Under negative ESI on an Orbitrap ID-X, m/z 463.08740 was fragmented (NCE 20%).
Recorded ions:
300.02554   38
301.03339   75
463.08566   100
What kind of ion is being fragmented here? [M-H]-. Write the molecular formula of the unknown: C21H20O12. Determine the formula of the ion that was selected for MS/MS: C21H19O12-. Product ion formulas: 301.03339 C15H9O7-, 300.02554 C15H8O7-. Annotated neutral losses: C6H10O5 (an anhydrohexose) to 301.03339. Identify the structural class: Phenylpropanoids and polyketides > Flavonoids > Flavonoid glycosides. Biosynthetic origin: Shikimates and Phenylpropanoids; Flavonoids; Flavonols. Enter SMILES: O=c1c(OC2OC(CO)C(O)C(O)C2O)c(-c2ccc(O)c(O)c2)oc2cc(O)cc(O)c12. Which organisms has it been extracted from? Hypericum perforatum, Malus pumila, Malus domestica and 1007 more.
